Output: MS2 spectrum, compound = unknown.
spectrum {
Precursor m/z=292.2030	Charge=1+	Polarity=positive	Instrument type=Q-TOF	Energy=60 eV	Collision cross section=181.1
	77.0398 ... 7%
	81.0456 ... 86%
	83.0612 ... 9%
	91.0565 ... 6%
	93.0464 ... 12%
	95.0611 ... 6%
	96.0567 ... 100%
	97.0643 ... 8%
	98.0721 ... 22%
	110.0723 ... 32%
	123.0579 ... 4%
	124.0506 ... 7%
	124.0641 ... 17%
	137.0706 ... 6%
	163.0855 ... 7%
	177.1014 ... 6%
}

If [M+H]+ is correct, the neutral compound is 292.2030 - 1.0073 = 291.1957 Da.
Formula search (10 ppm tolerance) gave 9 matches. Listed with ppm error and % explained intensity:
C13H26FN3O3 -0.3 ppm, 90%
C9H25N9S +1.2 ppm, 86%
C16H25N3O2 +3.6 ppm, 97%
C9H22FN9O +8.9 ppm, 95%
Of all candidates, C16H25N3O2 explains the product ions best (+3.6 ppm, RDBE 6).
Fragment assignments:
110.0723 C5H8N3+, loss of C11H18O2
98.0721 C4H8N3+, loss of C12H18O2
96.0567 C4H6N3+, loss of C12H20O2
93.0464 C5H5N2+, loss of C11H21NO2
81.0456 C4H5N2+, loss of C12H21NO2
Possible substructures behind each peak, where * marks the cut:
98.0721 *Nc1cn(*)nc1C
96.0567 *Nc1cn(*)nc1C
81.0456 *c1cn(*)nc1C
ID: Cc1nn(C2CCOCC2)cc1NC(=O)CCCC1CC1  FORMULA: C16H25N3O2
